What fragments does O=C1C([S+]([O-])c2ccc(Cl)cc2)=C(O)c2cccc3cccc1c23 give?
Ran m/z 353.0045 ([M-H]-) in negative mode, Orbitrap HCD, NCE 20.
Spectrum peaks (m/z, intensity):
353.0020:100[C19H10ClO3S-] 242.0025:15[C13H6O3S-] 126.9945:14 195.0435:9[C13H7O2-] 226.0074:6[C13H6O2S-] 305.0350:5
